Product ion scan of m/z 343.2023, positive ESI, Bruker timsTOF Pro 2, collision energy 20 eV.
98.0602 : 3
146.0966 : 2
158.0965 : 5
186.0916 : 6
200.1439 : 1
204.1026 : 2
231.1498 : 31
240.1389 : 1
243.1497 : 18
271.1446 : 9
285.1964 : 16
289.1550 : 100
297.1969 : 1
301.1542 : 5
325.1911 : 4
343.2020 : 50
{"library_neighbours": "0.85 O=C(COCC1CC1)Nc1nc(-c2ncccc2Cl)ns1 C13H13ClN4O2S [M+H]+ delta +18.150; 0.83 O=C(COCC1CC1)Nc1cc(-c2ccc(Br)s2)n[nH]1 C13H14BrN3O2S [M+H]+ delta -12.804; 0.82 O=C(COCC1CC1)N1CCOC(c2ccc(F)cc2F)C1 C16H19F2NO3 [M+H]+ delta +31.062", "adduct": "[M+H]+", "neutral_mass": "342.1943", "formula": "C20H26N2O3", "precursor_ion": "C20H27N2O3+", "fragments": "289.1550 C16H21N2O3+; 285.1964 C18H25N2O+; 271.1446 C16H19N2O2+; 243.1497 C15H19N2O+; 231.1498 C14H19N2O+", "groups": "amide; lactam; benzene ring", "smiles": "O=C1CCCN1CCC1CN(C(=O)COCC2CC2)c2ccccc21", "name": "1-(2-{1-[2-(cyclopropylmethoxy)acetyl]-2,3-dihydro-1H-indol-3-yl}ethyl)pyrrolidin-2-one"}
